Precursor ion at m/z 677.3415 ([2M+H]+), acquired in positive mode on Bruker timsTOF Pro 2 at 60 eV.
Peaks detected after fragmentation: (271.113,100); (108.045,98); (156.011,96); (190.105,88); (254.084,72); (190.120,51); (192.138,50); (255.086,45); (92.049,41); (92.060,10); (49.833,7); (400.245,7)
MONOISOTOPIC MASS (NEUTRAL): 338.1664
Anyone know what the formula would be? C17H26N2O3S
Which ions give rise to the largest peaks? 254.084 C12H16NO3S+; 192.138 C12H18NO+; 156.011 C6H6NO2S+; 92.049 C6H6N+
How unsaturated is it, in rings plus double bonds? 6
Substructures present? amide, sulfonamide, benzene ring
Proposed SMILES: CC(C)CCC(=O)Nc1ccc(S(=O)(=O)NC2CCCC2)cc1
Name: N-[4-(cyclopentylsulfamoyl)phenyl]-4-methylpentanamide
